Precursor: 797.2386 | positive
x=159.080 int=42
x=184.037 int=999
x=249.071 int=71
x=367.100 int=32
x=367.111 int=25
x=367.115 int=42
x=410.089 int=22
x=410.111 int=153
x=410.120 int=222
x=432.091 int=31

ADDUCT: [2M+Na]+
FORMULA: C19H21N3O4S
FRAGMENTS: 184.037 C9H7NNaO2+; 159.080 C11H11O+
GROUPS: sulfonamide; urea; benzene ring
SMILES: Cc1ccc2c(c1)OC1(C)CC2NC(=O)N1Cc1ccc(S(N)(=O)=O)cc1
INSTRUMENT: Bruker timsTOF Pro 2
COLLISION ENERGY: 60 eV
CCS: 270.9
